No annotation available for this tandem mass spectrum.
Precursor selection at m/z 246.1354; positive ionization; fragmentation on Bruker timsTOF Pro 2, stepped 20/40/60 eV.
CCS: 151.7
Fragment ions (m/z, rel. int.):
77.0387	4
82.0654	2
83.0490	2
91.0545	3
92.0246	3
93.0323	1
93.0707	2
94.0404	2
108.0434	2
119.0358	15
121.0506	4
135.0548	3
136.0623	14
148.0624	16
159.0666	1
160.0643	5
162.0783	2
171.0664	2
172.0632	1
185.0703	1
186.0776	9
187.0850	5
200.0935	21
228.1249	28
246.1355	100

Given [M+H]+, one obtains M = 246.1354 - 1.0073 = 245.1281 Da.
8 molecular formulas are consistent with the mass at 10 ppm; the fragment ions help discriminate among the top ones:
C12H15N5O +1.9 ppm, 100%
C10H20N3O2P -4.9 ppm, 96%
C11H19NO5 +7.3 ppm, 84%
Top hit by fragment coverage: C12H15N5O [+1.9 ppm, RDBE 8]
Product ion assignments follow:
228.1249 C12H14N5+, loss of water (H2O)
200.0935 C10H10N5+, loss of C2H6O
186.0776 C9H8N5+, loss of C3H8O
148.0624 C6H6N5+, loss of C6H10O
136.0623 C5H6N5+, loss of C7H10O; protonated adenine
121.0506 C5H5N4+, loss of C7H11NO
119.0358 C5H3N4+, loss of C7H13NO
Explained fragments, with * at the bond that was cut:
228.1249 *C1CCC2CCN(c3ncnc4nc[nH]c34)C12
200.0935 *CC1CCN(c2ncnc3nc[nH]c23)C1*
186.0776 *C1CCN(c2ncnc3nc[nH]c23)C1*
148.0624 *CN(*)c1ncnc2nc[nH]c12
Final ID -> OC1CCC2CCN(c3ncnc4nc[nH]c34)C12 | C12H15N5O
